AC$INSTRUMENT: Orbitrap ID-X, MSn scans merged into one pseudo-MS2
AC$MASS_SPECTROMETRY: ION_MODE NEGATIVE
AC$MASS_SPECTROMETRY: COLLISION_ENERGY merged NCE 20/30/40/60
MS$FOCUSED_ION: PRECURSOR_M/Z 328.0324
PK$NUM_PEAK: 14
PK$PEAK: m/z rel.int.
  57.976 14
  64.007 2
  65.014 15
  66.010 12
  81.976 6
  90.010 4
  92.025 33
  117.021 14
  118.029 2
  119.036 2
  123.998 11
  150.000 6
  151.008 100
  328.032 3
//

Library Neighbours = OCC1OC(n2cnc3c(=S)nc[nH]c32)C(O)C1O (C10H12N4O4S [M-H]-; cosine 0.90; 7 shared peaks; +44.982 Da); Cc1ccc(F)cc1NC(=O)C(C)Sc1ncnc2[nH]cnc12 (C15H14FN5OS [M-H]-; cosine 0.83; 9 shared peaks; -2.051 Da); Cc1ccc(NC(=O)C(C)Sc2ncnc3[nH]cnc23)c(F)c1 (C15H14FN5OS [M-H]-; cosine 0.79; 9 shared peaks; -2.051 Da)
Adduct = [M-H]-
Formula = C14H11N5OS2
Groups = thioether, thiophene, imidazole, pyrimidine
Smiles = Cc1oc(-c2cccs2)nc1CSc1ncnc2nc[nH]c12
